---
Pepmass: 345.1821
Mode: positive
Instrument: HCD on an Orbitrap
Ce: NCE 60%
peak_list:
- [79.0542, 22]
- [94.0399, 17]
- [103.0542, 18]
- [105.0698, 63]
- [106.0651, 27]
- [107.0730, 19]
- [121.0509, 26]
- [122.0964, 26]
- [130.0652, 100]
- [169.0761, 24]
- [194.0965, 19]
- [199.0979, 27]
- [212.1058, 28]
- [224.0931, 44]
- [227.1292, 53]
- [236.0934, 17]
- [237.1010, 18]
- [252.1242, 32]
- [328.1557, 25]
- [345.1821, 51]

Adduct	[M+H]+
Neutral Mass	344.1749
Precursor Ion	C20H21N6+
Formula	C20H20N6
Rdbe	14
Groups	aniline nitrogen; benzene ring; pyrazole; pyrimidine
Smiles	Cc1ccc(Nc2nc(Nc3ccccc3)nc3c2cnn3C)c(C)c1
Name	N4-(2,4-dimethylphenyl)-1-methyl-N6-phenyl-1H-pyrazolo[3,4-d]pyrimidine-4,6-diamine
